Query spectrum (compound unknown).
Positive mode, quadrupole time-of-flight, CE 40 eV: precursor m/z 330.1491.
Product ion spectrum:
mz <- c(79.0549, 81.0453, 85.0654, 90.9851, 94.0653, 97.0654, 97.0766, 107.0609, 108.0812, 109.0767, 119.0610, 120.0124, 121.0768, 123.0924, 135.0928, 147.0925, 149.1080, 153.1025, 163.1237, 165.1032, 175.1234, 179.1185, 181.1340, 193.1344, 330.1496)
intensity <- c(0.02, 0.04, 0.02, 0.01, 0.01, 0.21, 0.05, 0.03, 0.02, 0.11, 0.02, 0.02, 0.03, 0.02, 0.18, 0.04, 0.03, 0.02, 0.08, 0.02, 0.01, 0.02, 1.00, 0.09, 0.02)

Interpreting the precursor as [M+H]+ gives M = 330.1491 - 1.0073, i.e. 329.1418 Da.
Mass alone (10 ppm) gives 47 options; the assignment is C14H23N3O4S, error +2.7 ppm, RDBE 5.
Peak-by-peak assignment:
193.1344 C11H17N2O+, loss of C3H7NO3S
181.1340 C10H17N2O+, loss of C4H7NO3S
163.1237 C10H15N2+, loss of C4H9NO4S
135.0928 C8H11N2+, loss of C6H13NO4S
109.0767 C6H9N2+, loss of C8H15NO4S
97.0766 C5H9N2+, loss of C9H15NO4S
97.0654 C6H9O+, loss of C8H15N3O3S
Fragmentation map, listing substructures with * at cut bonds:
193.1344 *CC1CCCOC1c1ccnn1CC
181.1340 *C1CCCOC1c1ccnn1CC
109.0767 *C(*)c1ccnn1CC
97.0766 *c1ccnn1CC
We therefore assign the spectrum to CCn1nccc1C1OCCCC1CNS(=O)(=O)C1COC1, a compound of formula C14H23N3O4S.
